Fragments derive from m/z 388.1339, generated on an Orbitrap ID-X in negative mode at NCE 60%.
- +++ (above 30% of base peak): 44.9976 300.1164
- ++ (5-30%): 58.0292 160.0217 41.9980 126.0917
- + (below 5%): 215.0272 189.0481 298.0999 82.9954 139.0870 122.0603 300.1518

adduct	[M+HCOO]-
candidate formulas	C18H21N3O2S (+0.7 ppm), C13H24F2NO5P (-0.9 ppm), C10H17N9O5 (+1.3 ppm), C15H19F2N3O4 (+3.9 ppm), C11H24ClFN5O2P (+4.9 ppm); 29 CHNOPSFCl formulas within 5 ppm
formula	C18H21N3O2S
smiles	C(C)(=O)N1CCC(C(=O)NCc2ccnc(-c3cccs3)c2)CC1
